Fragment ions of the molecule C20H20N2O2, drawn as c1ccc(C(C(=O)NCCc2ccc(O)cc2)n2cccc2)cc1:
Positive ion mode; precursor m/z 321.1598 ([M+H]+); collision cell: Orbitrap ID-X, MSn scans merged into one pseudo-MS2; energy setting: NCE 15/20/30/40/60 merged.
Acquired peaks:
65.038[11] (C5H5+)
91.054[44] (C7H7+)
106.065[12] (C7H8N+)
119.049[12] (C8H7O+)
121.065[52] (C8H9O+)
128.062[36]
129.070[28]
136.075[44] (C8H10NO+)
138.091[15] (C8H12NO+)
156.081[100] (C11H10N+)
226.123[33] (C15H16NO+)
321.160[40] (C20H21N2O2+)
